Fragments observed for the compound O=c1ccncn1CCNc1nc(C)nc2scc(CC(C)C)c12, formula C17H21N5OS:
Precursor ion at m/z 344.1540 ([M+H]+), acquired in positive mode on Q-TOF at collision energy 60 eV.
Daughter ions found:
dominant (> 30 %): 123.056 [C6H7N2O+] 204.059 [C10H10N3S+]
intermediate (5–30 %): 70.029 79.030 [C4H3N2+] 138.025 163.033 [C8H7N2S+] 164.041 [C8H8N2S+] 190.044 [C9H8N3S+]
CCS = 182.2
